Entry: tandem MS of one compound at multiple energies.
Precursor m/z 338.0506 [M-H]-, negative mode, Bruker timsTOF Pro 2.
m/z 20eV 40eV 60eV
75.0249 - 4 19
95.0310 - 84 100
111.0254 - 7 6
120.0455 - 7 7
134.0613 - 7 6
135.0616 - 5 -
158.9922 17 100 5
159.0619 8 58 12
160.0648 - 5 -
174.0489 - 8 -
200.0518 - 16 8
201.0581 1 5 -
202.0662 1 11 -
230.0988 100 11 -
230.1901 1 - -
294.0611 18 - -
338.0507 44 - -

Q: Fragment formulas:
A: 294.0611 C14H13FNO3S-; 158.9922 C6H4FO2S-; 95.0310 C6H4F-
Q: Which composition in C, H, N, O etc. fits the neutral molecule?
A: C15H14FNO5S
Q: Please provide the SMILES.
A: c1c(C(=O)O)cc(F)cc1S(=O)(=O)N(CC)c1cccc(O)c1
